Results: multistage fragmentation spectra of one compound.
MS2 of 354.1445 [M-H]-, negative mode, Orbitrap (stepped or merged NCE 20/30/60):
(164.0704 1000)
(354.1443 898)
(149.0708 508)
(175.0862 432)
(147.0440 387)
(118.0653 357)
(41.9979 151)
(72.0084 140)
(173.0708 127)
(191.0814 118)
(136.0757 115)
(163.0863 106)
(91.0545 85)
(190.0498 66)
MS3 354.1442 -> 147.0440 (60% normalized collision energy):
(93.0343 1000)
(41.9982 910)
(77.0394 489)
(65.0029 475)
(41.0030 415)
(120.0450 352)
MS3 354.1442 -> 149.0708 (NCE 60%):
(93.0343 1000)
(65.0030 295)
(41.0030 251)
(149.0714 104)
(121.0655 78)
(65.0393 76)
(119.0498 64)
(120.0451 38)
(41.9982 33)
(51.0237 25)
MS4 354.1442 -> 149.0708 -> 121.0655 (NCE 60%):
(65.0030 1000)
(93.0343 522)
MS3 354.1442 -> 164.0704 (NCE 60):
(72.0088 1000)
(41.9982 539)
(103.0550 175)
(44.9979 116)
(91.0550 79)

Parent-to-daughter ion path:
C19H20N3O4- -(C12H15O3)-> C7H5N3O-
1. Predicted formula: C19H21N3O4
2. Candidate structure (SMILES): O=C(Cn1nc2c(cc1=O)CCCC2)NC(Cc1ccccc1)C(=O)O
